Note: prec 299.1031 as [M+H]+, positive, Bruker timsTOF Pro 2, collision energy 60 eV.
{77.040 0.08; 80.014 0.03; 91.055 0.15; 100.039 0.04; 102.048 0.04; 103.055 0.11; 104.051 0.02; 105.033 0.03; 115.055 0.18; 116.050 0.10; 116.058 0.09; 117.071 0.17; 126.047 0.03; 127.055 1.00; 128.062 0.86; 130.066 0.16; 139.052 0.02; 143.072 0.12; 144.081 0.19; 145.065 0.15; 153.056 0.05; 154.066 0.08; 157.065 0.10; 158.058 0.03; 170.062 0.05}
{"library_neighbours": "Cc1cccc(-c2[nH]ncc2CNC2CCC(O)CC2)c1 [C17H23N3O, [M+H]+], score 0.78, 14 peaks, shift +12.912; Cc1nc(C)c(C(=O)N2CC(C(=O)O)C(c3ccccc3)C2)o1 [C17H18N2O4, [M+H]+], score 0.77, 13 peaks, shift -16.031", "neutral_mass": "298.0954", "candidate_formulas": "C16H14N2O4 (+1.6 ppm), C10H20Cl2N4O2 (-1.7 ppm), C8H15F5N2O4 (+2.1 ppm); 45 CHNOPSFCl formulas within 10 ppm", "formula": "C16H14N2O4", "smiles": "Cc1cc(OCC(=O)Nc2ccc(O)c3ccccc23)no1", "name": "N-(4-hydroxynaphthalen-1-yl)-2-[(5-methyl-1,2-oxazol-3-yl)oxy]acetamide"}
